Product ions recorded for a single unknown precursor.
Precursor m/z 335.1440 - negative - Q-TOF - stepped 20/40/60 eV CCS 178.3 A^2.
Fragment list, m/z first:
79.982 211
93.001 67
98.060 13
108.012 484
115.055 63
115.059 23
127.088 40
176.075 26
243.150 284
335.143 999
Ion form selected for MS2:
[M-H]-
Mass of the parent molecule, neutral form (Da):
336.1508
Parent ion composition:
C17H23N2O3S-
Write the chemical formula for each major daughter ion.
243.150 C15H19N2O-, 115.055 C9H7-, 108.012 C2H6NO2S-, 93.001 C2H5O2S-, 79.982 H2NO2S-
Formula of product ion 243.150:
C15H19N2O-
Anyone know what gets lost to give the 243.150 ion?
C2H4O2S
Identify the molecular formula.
C17H24N2O3S
Anyone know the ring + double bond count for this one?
7
Notes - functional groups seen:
amide; sulfonamide; benzene ring; piperidine
What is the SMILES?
CCS(=O)(=O)N1CCC(C(=O)NC2CCc3ccccc32)CC1
